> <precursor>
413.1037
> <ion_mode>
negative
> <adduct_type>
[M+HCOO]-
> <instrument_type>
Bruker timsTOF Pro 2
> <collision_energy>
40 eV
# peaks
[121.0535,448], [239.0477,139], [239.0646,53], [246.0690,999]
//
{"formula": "C18H22Cl2N2O2", "fragments": "246.0690 C14H13ClNO-", "smiles": "CC(CC(N)=O)NC(=O)C1C(C=C(Cl)c2ccc(Cl)cc2)C1(C)C"}
